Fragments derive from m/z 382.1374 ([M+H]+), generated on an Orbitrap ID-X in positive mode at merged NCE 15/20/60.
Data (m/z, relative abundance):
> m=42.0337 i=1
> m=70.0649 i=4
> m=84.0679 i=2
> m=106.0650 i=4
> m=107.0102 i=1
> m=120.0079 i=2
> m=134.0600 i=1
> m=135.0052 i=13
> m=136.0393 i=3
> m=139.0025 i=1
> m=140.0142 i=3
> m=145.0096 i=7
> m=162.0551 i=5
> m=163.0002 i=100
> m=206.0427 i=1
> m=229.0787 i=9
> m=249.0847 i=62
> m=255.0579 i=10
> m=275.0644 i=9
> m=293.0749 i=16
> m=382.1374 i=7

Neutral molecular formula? C18H18F3N3O3
In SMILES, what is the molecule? Cc1ccc(NC(=O)N2CCN(C(=O)c3ccoc3C(F)(F)F)CC2)cc1
